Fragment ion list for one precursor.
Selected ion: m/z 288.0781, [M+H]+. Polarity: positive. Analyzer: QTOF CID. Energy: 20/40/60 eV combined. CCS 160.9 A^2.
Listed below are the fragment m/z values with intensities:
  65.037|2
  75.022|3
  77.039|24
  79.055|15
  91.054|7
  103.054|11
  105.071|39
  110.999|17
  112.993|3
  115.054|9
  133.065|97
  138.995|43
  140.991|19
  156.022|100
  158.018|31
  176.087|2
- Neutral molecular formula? C16H14ClNO2
- Inferred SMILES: O=C(NC1c2ccccc2CC1O)c1ccccc1Cl
